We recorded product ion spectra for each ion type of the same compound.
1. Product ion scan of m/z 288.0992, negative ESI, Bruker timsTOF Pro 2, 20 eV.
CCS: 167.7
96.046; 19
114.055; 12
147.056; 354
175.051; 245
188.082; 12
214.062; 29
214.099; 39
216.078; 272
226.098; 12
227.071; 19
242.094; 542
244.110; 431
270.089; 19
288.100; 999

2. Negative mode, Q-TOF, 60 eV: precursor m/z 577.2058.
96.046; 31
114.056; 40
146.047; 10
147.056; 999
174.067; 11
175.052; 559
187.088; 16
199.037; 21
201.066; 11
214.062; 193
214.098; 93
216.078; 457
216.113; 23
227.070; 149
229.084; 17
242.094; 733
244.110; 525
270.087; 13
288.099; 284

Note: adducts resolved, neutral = 289.1065 from 288.0992 as [M-H]-; 289.1065 from 577.2058 as [2M-H]-.
Formula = C14H15N3O4
Fragments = from the [M-H]- precursor, 244.110 C13H14N3O2-; 242.094 C13H12N3O2-; 216.078 C11H10N3O2-; 175.051 C9H7N2O2-; 147.056 C8H7N2O-
Smiles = Cn1c(=O)[nH]c2ccc(C(=O)N3CCCC3C(=O)O)cc21
